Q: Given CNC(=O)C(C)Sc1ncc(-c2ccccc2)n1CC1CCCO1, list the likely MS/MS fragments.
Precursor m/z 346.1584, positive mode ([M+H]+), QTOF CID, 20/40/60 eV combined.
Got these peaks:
peak_mz;rel. int.;ion
67.054;3;C5H7+
85.065;9;C5H9O+
104.049;4;
117.057;6;
118.065;8;
144.072;4;
145.077;3;C9H9N2+
149.029;5;
175.033;8;C9H7N2S+
176.040;34;C9H8N2S+
177.048;20;C9H9N2S+
178.045;4;C8H8N3S+
203.064;22;C11H11N2S+
231.059;9;C12H11N2OS+
259.090;9;C14H15N2OS+
261.104;9;C14H17N2OS+
287.122;16;C16H19N2OS+
315.117;100;C17H19N2O2S+
317.116;7;
346.159;91;C18H24N3O2S+
